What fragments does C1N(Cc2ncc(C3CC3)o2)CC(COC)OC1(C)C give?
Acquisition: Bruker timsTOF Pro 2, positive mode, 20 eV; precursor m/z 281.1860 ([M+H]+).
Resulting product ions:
dominant, > 30 %: 122.061,172.134,281.187
intermediate, 5–30 %: 159.126,209.129
minor, ≤ 5 %: 84.082,98.097,158.118,194.118
CCS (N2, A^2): 169.3
